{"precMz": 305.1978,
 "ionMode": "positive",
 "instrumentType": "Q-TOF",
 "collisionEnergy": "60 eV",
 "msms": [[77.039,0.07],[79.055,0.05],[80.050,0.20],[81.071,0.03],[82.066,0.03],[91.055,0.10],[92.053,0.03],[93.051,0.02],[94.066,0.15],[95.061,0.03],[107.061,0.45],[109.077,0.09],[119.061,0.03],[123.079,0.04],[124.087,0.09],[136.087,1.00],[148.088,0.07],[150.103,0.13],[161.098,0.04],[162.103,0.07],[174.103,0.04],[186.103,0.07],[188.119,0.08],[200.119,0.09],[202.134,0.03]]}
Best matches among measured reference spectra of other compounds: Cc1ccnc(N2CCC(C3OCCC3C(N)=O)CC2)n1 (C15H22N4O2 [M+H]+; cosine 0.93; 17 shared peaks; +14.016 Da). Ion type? [M+H]+. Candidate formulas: C13H25FN4O3 (-1.8 ppm), C16H24N4O2 (+2.0 ppm), C16H32OS2 (+3.5 ppm), C11H24F4N4O (+6.2 ppm), C9H21FN10O (+7.0 ppm); 12 CHNOPSFCl formulas within 10 ppm. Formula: C16H24N4O2. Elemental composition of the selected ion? C16H25N4O2+. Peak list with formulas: 136.087 C7H10N3+, 107.061 C6H7N2+, 80.050 C5H6N+. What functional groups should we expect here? amide, piperidine, pyrimidine. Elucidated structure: Cc1cnc(N2CCC(C3OCCC3C(N)=O)CC2)nc1C.
